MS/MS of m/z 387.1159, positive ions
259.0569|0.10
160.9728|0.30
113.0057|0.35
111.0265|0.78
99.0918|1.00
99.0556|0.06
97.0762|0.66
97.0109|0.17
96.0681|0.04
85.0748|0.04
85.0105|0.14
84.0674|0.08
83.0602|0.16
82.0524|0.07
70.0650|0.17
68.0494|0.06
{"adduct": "[M+H]+", "neutral_mass": "386.1082", "candidate_formulas": "C14H21ClF6O3 (+0.7 ppm), C15H22N4O4S2 (+1.0 ppm), C13H23ClF4O6 (-8.6 ppm); 163 CHNOPSFCl formulas within 10 ppm", "formula": "C15H22N4O4S2", "smiles": "Cc1ccc(S(=O)(=O)N2CCN(CC(=O)NC(=O)NC3CC3)CC2)s1", "instrument": "Bruker timsTOF Pro 2", "collision_energy": "60 eV", "ccs": "194.1"}
